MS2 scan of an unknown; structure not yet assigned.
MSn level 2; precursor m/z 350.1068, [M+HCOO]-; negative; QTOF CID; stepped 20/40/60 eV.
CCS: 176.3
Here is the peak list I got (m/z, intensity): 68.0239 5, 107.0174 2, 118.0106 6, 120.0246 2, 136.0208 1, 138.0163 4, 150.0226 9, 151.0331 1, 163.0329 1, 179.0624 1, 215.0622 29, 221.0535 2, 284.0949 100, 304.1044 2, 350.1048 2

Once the [M+HCOO]- adduct is accounted for, M = 350.1068 - 44.9982 = 305.1086 Da.
Mass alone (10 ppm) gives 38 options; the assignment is C14H13F2N5O, error -0.7 ppm, RDBE 10.
So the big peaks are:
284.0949 C14H11FN5O-, loss of CH3FO2
215.0622 C12H8FN2O-, loss of C3H6FN3O2
138.0163 C7H2F2N-, loss of C8H12N4O3
68.0239 C2H2N3-, loss of C13H12F2N2O3
Conclusion: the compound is N#Cc1cc(F)c(N2CCC(O)(Cn3ccnn3)C2)c(F)c1, formula C14H13F2N5O.
